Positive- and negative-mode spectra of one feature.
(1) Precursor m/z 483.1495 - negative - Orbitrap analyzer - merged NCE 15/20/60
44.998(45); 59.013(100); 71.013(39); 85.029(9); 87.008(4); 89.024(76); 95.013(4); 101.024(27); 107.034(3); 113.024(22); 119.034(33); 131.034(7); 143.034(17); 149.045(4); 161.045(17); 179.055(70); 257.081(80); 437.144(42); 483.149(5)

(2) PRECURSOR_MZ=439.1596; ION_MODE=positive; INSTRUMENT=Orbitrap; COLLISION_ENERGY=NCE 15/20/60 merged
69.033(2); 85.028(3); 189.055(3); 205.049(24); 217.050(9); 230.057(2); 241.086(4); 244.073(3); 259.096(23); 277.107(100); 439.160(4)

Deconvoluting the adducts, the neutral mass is 438.1513 from 483.1495 as [M+HCOO]-; 438.1523 from 439.1596 as [M+H]+.
{"formula": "C21H26O10", "fragments": "from the [M+HCOO]- precursor, 257.081 C15H13O4-, 179.055 C6H11O6-, 89.024 C3H5O3-, 59.013 C2H3O2-, 44.998 CHO2-", "smiles": "Cc1cc(=O)c2c(O)c3c(cc2o1)OC(C)(C)C(OC1OC(CO)C(O)C(O)C1O)C3", "name": "sec-o-Glucosylhamaudol", "main_family": "Apiaceae"}
